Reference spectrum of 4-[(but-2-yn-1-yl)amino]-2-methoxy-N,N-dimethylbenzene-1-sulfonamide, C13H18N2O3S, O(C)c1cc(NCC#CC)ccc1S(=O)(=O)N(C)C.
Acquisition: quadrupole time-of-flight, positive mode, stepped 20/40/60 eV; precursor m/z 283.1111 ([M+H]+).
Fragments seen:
        m/z (Th)    INTENSITY (%)
=================================
        190.0867              100
        238.0541               46
        143.0745               15
        144.0809               13
        131.0736               12
        115.0552               11
        117.0584               11
        127.0552                9
        118.0656                8
        159.0681                8
        174.0913                7
